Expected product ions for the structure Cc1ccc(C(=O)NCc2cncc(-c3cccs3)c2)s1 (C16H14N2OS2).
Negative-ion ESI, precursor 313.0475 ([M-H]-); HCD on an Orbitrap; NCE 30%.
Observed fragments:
peak_list <- data.frame(productMz = c(97.011, 215.027, 313.046, 160.022),
  int = c(100, 57, 12, 11),
  annotation = c("C5H5S-", "C11H7N2OS-", "C16H13N2OS2-", "C9H6NS-"))
